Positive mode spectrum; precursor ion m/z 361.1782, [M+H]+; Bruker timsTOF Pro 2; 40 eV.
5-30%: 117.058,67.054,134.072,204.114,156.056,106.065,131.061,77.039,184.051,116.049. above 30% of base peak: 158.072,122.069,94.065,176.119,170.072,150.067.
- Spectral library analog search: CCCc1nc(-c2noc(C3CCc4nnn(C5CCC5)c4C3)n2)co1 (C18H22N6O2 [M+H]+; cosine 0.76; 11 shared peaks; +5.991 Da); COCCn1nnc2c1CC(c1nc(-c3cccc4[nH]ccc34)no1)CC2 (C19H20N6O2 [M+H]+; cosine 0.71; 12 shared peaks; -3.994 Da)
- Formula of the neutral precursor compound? C20H20N6O
- Assign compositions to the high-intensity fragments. 176.119 C10H14N3+, 170.072 C10H8N3+, 158.072 C9H8N3+
- Any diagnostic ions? 77.039 = phenyl
- Equivalents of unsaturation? 14
- Can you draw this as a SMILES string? c1cc(-c2noc(C3CCc4nnn(C5CCC5)c4C3)n2)c2cc[nH]c2c1
